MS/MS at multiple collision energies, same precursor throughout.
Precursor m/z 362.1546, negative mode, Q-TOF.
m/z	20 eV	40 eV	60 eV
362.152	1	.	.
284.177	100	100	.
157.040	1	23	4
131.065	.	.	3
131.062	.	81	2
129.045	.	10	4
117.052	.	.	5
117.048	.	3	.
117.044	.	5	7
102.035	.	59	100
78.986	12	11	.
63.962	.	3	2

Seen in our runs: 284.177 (C17H22N3O-) tops the low-energy scan, 102.035 (C7H4N-) tops the high-energy scan.
adduct	[M-H]-
fragments	284.177 C17H22N3O-, 157.040 C9H5N2O-, 131.062 C8H7N2-, 102.035 C7H4N-, 78.986 CH3O2S-
formula	C18H25N3O3S
smiles	CS(=O)(=O)N(CC(=O)NC1CCCCCCC1)c1cccc(C#N)c1
